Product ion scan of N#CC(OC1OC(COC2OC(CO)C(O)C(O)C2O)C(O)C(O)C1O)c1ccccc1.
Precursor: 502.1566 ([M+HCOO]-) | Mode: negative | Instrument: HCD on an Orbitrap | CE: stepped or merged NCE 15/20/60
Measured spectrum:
major, above 30% of base peak: 59.013 71.013 323.096 456.149. moderate, 5-30%: 85.029 89.024 101.024 179.056.
